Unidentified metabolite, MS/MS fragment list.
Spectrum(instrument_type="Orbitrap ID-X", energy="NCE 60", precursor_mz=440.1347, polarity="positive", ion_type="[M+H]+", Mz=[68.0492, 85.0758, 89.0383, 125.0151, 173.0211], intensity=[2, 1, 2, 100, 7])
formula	C21H21ClF3N3O2
smiles	O=C(CNC(=O)c1cccc(C(F)(F)F)c1)NC1CCN(Cc2ccc(Cl)cc2)C1
name	CCR2 antagonist 4
